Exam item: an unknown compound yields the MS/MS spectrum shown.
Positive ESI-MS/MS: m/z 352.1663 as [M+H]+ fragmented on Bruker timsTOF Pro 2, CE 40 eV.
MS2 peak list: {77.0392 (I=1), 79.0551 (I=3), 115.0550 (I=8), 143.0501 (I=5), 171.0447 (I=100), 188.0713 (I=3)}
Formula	C20H21N3O3
Smiles	O=C(NC1CC(Cn2cccn2)CC1O)c1occc1-c1ccccc1
